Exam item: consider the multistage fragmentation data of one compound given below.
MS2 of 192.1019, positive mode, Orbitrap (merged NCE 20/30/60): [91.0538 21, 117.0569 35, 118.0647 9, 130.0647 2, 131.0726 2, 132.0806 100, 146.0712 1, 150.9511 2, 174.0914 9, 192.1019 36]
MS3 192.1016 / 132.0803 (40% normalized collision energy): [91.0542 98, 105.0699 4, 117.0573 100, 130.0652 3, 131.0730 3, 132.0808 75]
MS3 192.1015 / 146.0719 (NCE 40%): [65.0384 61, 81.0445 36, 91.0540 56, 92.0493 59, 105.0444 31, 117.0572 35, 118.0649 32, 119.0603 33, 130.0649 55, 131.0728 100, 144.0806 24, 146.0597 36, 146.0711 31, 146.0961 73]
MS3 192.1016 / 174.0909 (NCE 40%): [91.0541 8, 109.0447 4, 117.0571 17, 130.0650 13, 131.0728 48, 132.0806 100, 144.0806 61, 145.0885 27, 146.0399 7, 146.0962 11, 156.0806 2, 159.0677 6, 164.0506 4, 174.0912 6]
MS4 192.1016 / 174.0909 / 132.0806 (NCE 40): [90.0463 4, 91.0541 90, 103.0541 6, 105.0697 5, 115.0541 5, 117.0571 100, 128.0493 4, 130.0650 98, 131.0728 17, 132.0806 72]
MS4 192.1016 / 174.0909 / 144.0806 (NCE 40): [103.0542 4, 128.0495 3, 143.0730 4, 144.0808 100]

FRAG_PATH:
C11H14NO2+, minus C2H4O2 gives C9H10N+
C11H14NO2+, minus CH4NO gives C10H10O+
C11H14NO2+, minus H2O gives C11H12NO+, minus C2H2O gives C9H10N+
C11H14NO2+, minus H2O gives C11H12NO+, minus CH2O gives C10H10N+
1. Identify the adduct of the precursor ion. [M+H]+
2. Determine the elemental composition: C11H13NO2
3. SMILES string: O=C(O)CC1CN(C)c2ccccc21
4. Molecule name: 2-(1-methyl-2,3-dihydro-1H-indol-3-yl)acetic acid
